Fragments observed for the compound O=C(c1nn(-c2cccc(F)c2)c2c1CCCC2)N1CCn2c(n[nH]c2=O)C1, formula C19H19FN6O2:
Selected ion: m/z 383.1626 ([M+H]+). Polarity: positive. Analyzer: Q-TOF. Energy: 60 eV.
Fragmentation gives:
94.066 3
95.030 26 C6H4F+
122.041 18
135.048 5
146.041 5
148.056 16
160.056 5
161.055 8
173.052 28 C10H6FN2+
174.065 6 C9H8N3O+
186.067 3
187.068 5 C11H8FN2+
188.088 6
198.072 3 C13H9FN+
199.069 4 C12H8FN2+
200.075 7 C12H9FN2+
213.083 4 C13H10FN2+
215.062 10 C12H8FN2O+
215.098 3 C13H12FN2+
243.093 100 C14H12FN2O+
